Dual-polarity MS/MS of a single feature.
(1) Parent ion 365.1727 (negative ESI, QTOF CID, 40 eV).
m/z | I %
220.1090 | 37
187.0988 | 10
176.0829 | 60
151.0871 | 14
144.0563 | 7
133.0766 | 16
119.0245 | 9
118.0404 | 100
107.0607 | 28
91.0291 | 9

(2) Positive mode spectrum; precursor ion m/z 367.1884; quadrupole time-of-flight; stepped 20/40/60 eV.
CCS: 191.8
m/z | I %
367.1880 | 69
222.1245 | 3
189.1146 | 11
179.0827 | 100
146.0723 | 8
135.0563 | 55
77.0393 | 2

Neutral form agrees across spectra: 366.1800 from 365.1727 as [M-H]-, 366.1811 from 367.1884 as [M+H]+.
- Formula: C19H22N6O2
- Major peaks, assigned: from the [M-H]- precursor, 220.1090 C11H14N3O2-; 176.0829 C9H10N3O-; 133.0766 C8H9N2-; 118.0404 C6H4N3-; 107.0607 C6H7N2-
- Enter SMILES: CC1Cc2c(C(=O)N3CCN(c4cc(C#N)ccn4)CC3)n[nH]c2C(C)O1
